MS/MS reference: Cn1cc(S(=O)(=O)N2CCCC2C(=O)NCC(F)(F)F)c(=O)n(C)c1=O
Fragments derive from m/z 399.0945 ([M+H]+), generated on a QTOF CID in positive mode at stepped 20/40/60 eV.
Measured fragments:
	171.021 | 162
	187.017 | 181 C6H7N2O3S+
	203.013 | 261 C6H7N2O4S+
	203.017 | 78
	272.072 | 999
	399.089 | 119
